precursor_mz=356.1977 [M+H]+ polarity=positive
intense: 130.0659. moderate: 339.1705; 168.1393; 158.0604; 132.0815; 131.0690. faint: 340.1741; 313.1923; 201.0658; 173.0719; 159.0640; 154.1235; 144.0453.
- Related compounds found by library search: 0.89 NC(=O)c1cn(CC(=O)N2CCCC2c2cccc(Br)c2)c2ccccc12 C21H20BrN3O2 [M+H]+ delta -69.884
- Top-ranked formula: C20H25N3O3
- Which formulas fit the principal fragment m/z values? 339.1705 C20H23N2O3+, 173.0719 C10H9N2O+, 168.1393 C10H18NO+, 158.0604 C10H8NO+, 132.0815 C9H10N+, 130.0659 C9H8N+
- Rings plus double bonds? 10
- Structural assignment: NC(=O)c1cn(CC(=O)N2CCC(C3CCOCC3)C2)c2ccccc12
- MS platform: Bruker timsTOF Pro 2
- CE: 40 eV
- CCS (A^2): 176.8
